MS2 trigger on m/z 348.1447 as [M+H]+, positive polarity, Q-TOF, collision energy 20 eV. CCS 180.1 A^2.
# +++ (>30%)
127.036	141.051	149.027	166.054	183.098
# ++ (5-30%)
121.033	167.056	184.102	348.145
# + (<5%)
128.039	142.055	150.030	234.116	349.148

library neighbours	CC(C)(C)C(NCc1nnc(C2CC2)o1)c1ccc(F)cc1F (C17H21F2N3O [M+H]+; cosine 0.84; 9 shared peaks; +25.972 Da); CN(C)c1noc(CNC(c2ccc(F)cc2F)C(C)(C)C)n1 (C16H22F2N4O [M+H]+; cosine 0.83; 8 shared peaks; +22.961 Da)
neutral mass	347.1367
formula	C16H23F2NO3S
smiles	CC(C)(C)C(NC(=O)CCCS(C)(=O)=O)c1ccc(F)cc1F
